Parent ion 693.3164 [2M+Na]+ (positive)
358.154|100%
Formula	C20H21N3O2
Fragments	358.154 C20H21N3NaO2+
Instrument	Bruker timsTOF Pro 2
Collision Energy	60 eV
Ccs	252.8
